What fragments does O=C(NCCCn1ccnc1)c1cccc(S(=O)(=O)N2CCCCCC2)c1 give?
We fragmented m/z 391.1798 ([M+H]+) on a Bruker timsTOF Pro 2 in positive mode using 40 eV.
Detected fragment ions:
266.085:100 = C13H16NO3S+ | 323.143:94 = C16H23N2O3S+ | 168.996:11 = C7H5O3S+ | 325.141:9 | 98.097:9 = C6H12N+ | 105.034:9 = C7H5O+ | 268.081:8 | 178.086:7 | 190.123:5 | 177.079:4 | 226.055:4 = C10H12NO3S+ | 161.083:4 | 218.117:3 | 160.077:2 = C10H10NO+
CCS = 189.0
